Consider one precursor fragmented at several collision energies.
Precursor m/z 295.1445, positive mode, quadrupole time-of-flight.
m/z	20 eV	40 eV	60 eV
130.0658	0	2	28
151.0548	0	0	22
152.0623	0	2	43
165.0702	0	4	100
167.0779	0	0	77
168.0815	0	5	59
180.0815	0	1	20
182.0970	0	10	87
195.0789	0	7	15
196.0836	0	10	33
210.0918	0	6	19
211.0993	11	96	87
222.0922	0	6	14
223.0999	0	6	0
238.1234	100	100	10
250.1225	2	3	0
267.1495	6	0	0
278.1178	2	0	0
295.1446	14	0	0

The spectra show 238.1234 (C16H16NO+) as the strongest signal at low energy, with 165.0702 (C13H9+) taking its place at high energy.
Adduct	[M+H]+
Fragments	238.1234 C16H16NO+, 222.0922 C15H12NO+, 211.0993 C14H13NO+, 210.0918 C14H12NO+, 182.0970 C13H12N+, 180.0815 C13H10N+, 168.0815 C12H10N+, 165.0702 C13H9+
Formula	C18H18N2O2
Smiles	c1c(NC2CCNC2=O)cccc1-c1ccc2c(c1)CCO2
